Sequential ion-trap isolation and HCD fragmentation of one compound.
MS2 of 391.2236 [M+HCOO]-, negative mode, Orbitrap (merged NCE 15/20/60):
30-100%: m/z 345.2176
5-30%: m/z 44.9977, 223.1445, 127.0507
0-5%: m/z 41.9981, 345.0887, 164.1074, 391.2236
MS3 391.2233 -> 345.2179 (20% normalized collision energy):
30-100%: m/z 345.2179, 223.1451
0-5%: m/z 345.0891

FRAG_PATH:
C21H31N2O5- -(CH2O2)-> C20H29N2O3-
{"formula": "C20H30N2O3", "smiles": "O=C(NC1COCC1NC(=O)C1CCC=CCC1)C1CCC=CCC1"}
